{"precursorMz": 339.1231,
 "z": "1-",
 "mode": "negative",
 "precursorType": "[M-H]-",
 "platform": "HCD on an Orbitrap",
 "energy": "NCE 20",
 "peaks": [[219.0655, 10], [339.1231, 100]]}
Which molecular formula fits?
C20H20O5
What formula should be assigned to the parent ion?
C20H19O5-
What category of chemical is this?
Flavonoids
Compound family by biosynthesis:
Shikimates and Phenylpropanoids > Flavonoids
Predicted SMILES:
CC(C)=CCc1c(O)cc(O)c2c1OC(c1ccc(O)cc1)CC2=O
Proposed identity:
8-Prenylnaringenin
